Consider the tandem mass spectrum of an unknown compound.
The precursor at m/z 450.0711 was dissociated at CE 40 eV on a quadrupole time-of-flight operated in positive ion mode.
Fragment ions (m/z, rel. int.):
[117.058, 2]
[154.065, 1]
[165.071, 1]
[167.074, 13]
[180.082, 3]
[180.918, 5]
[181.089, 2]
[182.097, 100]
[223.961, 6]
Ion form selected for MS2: [M+H]+
What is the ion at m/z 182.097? C13H12N+
Which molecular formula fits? C20H20ClN3O3S2
functional_groups: amide, sulfonamide, benzene ring, indole, thiophene, aryl chloride
Candidate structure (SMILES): CN(CC(=O)N1CC=C(c2c[nH]c3ccccc23)CC1)S(=O)(=O)c1ccc(Cl)s1
